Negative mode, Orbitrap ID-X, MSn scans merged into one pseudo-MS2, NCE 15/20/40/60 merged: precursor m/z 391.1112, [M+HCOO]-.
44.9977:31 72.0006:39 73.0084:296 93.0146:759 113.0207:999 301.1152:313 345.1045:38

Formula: C18H16F2N2O3
Fragments: 301.1152 C17H15F2N2O-, 113.0207 C6H3F2-, 93.0146 C6H2F-
Smiles: Cc1ccc(N2CC(CNC(=O)c3c(F)cccc3F)OC2=O)cc1
